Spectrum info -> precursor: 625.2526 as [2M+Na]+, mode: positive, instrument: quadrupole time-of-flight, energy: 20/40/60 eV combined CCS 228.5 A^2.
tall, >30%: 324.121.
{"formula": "C17H19NO4"}
